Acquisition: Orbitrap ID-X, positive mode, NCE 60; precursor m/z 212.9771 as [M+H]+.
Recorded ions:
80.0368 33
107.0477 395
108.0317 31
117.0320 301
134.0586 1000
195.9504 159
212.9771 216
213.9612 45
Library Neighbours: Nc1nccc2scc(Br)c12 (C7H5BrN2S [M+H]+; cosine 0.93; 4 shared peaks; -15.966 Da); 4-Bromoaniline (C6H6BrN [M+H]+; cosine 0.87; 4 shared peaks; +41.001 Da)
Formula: C6H5BrN4
Precursor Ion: C6H6BrN4+
Class: Organoheterocyclic compounds / Pyrrolopyrimidines
Smiles: Nc1[nH]cnc2ncc(Br)c1-2
